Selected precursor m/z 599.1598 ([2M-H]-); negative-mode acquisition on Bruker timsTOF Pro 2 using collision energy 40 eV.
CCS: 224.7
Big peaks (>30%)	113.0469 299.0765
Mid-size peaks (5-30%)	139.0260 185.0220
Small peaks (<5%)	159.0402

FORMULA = C12H11F3N4O2
RDBE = 8
SMILES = O=C(Cc1ccc(C(F)(F)F)cc1)NCc1n[nH]c(=O)[nH]1
